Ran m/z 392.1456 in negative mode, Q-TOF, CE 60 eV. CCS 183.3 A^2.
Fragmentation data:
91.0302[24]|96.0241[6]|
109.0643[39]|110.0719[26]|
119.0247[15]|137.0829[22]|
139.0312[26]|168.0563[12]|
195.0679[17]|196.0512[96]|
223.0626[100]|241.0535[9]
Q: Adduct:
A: [M-H]-
Q: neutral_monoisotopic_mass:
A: 393.1525
Q: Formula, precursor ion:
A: C17H17F3N7O-
Q: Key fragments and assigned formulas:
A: 196.0512 C11H6N3O-, 195.0679 C11H7N4-, 137.0829 C6H9N4-, 110.0719 C5H8N3-, 91.0302 C5H3N2-
Q: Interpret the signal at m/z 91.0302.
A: C5H3N2-
Q: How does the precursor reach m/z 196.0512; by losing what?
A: C6H11F3N4
Q: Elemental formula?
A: C17H18F3N7O
Q: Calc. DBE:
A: 11
Q: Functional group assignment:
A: tertiary amine; pyridine; pyrrolidine; trifluoromethyl
Q: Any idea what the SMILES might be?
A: CCc1nc(CN2CCC(c3nc(-c4ccncc4)no3)(C(F)(F)F)C2)n[nH]1
